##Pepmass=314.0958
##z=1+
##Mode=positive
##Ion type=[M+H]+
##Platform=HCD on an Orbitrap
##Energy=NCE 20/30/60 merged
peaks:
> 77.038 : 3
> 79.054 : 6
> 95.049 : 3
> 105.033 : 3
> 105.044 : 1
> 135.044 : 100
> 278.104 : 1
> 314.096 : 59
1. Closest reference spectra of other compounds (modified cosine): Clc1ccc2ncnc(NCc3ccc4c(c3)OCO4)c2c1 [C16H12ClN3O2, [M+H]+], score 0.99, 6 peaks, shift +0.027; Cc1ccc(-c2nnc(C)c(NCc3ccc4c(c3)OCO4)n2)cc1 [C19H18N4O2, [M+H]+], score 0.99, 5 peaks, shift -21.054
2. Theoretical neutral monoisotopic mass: 313.0885
3. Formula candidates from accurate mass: C16H15N3O2S (+0.1 ppm), C15H17ClFNO3 (+1.4 ppm), C13H16FN3O3S (-3.6 ppm), C10H18Cl2FN5O (+4.1 ppm); 24 CHNOPSFCl formulas within 5 ppm
4. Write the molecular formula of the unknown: C16H15N3O2S
5. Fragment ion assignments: 135.044 C8H7O2+; 95.049 C6H7O+; 79.054 C6H7+
6. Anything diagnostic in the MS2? 135.044 = methylenedioxybenzyl or methoxybenzoyl, 77.038 = phenyl
7. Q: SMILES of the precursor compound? O1COc2cc(CNc3ncnc4sc(C)c(C)c34)ccc21
